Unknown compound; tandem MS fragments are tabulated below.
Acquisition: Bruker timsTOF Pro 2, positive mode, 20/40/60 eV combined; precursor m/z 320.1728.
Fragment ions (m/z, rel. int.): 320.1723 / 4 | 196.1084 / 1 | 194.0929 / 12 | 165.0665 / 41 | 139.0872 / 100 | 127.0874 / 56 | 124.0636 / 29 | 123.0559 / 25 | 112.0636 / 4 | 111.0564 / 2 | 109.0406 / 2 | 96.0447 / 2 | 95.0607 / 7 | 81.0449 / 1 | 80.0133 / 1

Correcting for [M+H]+, the parent compound comes out at 320.1728 - 1.0073 = 319.1655 Da.
Formula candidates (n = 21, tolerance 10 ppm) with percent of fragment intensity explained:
C15H21N5O3 +3.4 ppm, 100%
C10H22ClN9O +6.1 ppm, 100%
C9H22N9O2P +6.6 ppm, 100%
Parsimony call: C15H21N5O3 (+3.4 ppm, RDBE 8) beats C10H22ClN9O, which covers the fragments equally but needs more heteroatom kinds.
Formulas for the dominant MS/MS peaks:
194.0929 C9H12N3O2+, loss of C6H10N2O
165.0665 C8H9N2O2+, loss of C7H13N3O
139.0872 C7H11N2O+, loss of C8H11N3O2
127.0874 C6H11N2O+, loss of C9H11N3O2
123.0559 C6H7N2O+, loss of C9H15N3O2
95.0607 C5H7N2+, loss of C10H15N3O3
The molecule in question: N-[(5-methoxy-1,3-dimethyl-1H-pyrazol-4-yl)methyl]-3-methyl-5H,6H,7H-pyrazolo[3,2-b][1,3]oxazine-2-carboxamide (C15H21N5O3), SMILES C(=O)(NCc1c(C)nn(C)c1OC)c1nn2c(c1C)OCCC2.
Remember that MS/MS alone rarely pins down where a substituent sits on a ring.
